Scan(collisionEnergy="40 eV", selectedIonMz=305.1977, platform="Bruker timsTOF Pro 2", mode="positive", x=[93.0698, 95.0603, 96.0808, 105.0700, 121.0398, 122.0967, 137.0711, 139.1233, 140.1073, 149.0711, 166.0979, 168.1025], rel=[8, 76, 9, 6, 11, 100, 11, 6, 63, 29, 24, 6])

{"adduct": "[M+H]+", "neutral_mass": "304.1899", "fragments": "166.0979 C8H12N3O+, 149.0711 C8H9N2O+, 140.1073 C8H14NO+, 122.0967 C8H12N+, 95.0603 C5H7N2+", "formula": "C16H24N4O2", "rdbe": "7", "smiles": "O=C(CCC1CCNCC1)NCCC(=O)Nc1cccnc1"}
